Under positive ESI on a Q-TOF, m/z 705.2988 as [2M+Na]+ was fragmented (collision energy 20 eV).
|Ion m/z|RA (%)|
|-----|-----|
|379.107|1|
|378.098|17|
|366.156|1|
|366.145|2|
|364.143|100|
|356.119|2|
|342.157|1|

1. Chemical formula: C19H20FN3O2
2. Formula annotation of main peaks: 364.143 C19H20FN3NaO2+
